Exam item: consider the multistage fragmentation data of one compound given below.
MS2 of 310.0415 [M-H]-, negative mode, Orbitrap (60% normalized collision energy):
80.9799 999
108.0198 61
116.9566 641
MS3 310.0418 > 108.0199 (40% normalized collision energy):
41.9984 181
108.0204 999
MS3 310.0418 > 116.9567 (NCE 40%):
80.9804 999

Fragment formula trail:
C13H13ClN3O2S- -(C9H11ClOS)-> C4H2N3O-
C13H13ClN3O2S- -(C9H11N3O2)-> C4H2ClS-
1. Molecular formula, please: C13H14ClN3O2S
2. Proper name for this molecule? 5-chloro-N-{1-[(oxolan-2-yl)methyl]-1H-pyrazol-4-yl}thiophene-2-carboxamide
3. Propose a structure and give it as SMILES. C1CCC(Cn2cc(NC(=O)c3ccc(Cl)s3)cn2)O1
